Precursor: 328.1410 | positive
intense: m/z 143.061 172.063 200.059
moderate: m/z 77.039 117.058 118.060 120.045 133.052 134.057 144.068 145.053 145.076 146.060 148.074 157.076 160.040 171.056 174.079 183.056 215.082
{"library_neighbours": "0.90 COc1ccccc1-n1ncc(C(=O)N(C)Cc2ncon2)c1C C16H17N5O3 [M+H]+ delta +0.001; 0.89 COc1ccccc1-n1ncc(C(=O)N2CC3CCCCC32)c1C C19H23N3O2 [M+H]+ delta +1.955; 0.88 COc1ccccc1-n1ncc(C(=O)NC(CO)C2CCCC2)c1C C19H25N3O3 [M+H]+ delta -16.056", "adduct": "[M+H]+", "neutral_mass": "327.1331", "formula": "C16H17N5O3", "precursor_ion": "C16H18N5O3+", "smiles": "COc1ccccc1-n1ncc(C(=O)NC(C)c2ncon2)c1C", "name": "1-(2-methoxyphenyl)-5-methyl-N-[1-(1,2,4-oxadiazol-3-yl)ethyl]-1H-pyrazole-4-carboxamide", "instrument": "Bruker timsTOF Pro 2", "collision_energy": "60 eV", "ccs": "181.4"}
